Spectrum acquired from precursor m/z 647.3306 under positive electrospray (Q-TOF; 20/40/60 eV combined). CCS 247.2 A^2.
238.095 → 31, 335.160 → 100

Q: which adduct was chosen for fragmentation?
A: [2M+Na]+
Q: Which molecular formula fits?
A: C16H20N6O
Q: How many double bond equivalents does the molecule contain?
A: 10
Q: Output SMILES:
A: Cc1ccnc(N2CCCC(O)(Cc3nncn3C)C2)c1C#N
